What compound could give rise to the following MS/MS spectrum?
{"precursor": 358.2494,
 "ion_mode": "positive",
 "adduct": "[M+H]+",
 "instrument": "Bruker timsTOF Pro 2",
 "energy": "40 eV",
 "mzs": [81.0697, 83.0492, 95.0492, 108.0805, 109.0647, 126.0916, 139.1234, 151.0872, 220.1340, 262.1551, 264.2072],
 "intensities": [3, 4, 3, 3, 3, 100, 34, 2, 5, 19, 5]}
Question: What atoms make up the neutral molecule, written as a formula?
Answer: C21H31N3O2
Question: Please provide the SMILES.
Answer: C#CCCCC(=O)N1CCCC(Cc2nc(C3CCCCCC3)no2)C1
